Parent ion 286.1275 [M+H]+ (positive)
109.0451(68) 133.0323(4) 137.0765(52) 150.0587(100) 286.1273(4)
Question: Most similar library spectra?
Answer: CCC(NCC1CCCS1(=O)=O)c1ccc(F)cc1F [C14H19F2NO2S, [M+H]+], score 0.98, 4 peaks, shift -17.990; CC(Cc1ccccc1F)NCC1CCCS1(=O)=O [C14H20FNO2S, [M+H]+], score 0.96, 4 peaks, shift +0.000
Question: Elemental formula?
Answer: C14H20FNO2S
Question: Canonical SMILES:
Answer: CCC(NCC1CCCS1(=O)=O)c1ccccc1F
Question: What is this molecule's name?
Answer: 2-({[1-(2-fluorophenyl)propyl]amino}methyl)-1lambda6-thiolane-1,1-dione
Question: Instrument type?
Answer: Bruker timsTOF Pro 2
Question: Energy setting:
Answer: 20 eV
Question: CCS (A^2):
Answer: 163.2
